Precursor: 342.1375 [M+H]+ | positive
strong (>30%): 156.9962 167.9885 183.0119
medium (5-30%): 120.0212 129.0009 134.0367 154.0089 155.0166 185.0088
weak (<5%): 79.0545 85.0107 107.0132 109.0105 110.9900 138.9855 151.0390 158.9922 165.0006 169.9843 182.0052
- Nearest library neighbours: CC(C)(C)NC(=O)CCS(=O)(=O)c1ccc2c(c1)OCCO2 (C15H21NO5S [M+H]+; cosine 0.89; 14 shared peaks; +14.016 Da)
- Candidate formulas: C16H23NO5S (+1.6 ppm), C9H21ClFN9S (-3.2 ppm), C18H25Cl2NO (-3.2 ppm), C13H22ClF2N3O3 (-4.6 ppm), C14H17F6N3 (-7.2 ppm); 53 CHNOPSFCl formulas within 10 ppm
- what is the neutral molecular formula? C16H23NO5S
- 2D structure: CCC(C)(C)NC(=O)CCS(=O)(=O)c1ccc2c(c1)OCCO2
- Instrument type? Bruker timsTOF Pro 2
- Which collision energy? 60 eV
- Collision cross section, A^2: 184.3
